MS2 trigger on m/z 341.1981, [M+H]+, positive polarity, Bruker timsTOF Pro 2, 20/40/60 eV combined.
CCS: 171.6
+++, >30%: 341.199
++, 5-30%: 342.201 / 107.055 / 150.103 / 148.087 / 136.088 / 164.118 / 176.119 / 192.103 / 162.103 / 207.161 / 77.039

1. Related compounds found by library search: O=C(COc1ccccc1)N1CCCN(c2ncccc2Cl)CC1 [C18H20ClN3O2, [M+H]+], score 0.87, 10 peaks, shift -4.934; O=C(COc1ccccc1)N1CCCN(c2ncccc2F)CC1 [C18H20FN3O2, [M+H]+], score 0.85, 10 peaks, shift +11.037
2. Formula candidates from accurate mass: C17H29N2O3P (-2.2 ppm), C19H24N4O2 (+2.6 ppm), C11H29ClN8S (-4.8 ppm); 37 CHNOPSFCl formulas within 10 ppm
3. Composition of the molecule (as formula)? C19H24N4O2
4. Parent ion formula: C19H25N4O2+
5. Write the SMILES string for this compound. Cc1cnc(C)c(N2CCCN(C(=O)COc3ccccc3)CC2)n1
6. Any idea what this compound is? 1-[4-(3,6-dimethylpyrazin-2-yl)-1,4-diazepan-1-yl]-2-phenoxyethan-1-one
